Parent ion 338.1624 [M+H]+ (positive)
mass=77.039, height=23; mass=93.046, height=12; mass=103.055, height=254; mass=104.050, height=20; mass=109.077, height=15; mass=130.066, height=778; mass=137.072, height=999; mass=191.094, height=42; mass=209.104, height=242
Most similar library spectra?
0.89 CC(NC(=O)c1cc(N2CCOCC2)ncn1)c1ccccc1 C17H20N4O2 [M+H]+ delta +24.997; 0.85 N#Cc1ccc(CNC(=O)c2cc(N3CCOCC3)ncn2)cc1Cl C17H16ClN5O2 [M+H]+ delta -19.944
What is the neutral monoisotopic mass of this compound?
337.1539
Determine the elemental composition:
C18H19N5O2
Which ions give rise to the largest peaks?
209.104 C9H13N4O2+, 191.094 C9H11N4O+, 130.066 C9H8N+, 103.055 C8H7+
SMILES:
CC(NC(=O)c1cc(N2CCOCC2)ncn1)c1ccc(C#N)cc1
Which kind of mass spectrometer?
Bruker timsTOF Pro 2
Energy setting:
40 eV
